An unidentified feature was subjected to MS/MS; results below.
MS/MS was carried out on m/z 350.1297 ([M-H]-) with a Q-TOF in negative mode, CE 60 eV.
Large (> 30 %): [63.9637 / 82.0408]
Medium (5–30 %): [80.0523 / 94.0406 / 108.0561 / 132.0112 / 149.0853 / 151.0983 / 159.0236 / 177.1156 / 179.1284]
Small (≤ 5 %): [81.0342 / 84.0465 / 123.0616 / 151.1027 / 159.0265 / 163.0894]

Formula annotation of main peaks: 177.1156 C9H13N4-, 151.0983 C7H11N4-, 108.0561 C5H6N3-, 82.0408 C3H4N3-, 63.9637 O2S-. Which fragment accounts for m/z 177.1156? C9H13N4-. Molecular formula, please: C15H21N5O3S. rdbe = 8. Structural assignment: CCn1nccc1N1CCCC(NS(=O)(=O)CC2(C#N)CC2)C1=O.
